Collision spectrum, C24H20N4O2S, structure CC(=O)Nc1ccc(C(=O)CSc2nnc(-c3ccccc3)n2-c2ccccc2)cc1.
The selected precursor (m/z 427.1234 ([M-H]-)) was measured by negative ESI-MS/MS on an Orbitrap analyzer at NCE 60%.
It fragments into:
57.9751 100
252.0592 33
220.0871 23
147.0683 12
160.0396 8
178.0323 5
117.0452 4
103.0421 4
